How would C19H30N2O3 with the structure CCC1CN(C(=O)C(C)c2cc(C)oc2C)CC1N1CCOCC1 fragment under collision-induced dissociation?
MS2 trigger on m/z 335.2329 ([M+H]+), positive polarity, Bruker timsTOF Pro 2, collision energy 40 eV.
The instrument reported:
- > 30 %: 123.0808 [C8H11O+]
- 5–30 %: 98.0965 [C6H12N+]; 100.0759 [C5H10NO+]; 168.1385 [C10H18NO+]; 185.1652 [C10H21N2O+]
- ≤ 5 %: 95.0491 [C6H7O+]; 95.0858 [C7H11+]; 126.0917 [C7H12NO+]; 129.1027 [C6H13N2O+]; 151.0759 [C9H11O2+]; 155.0818 [C7H11N2O2+]; 156.1389 [C9H18NO+]
Ion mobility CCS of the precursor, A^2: 174.6
